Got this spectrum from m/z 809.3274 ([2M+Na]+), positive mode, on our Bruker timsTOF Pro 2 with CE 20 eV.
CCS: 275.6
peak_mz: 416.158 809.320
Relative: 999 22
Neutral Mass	393.1689
Formula	C22H23N3O4
Rdbe	13
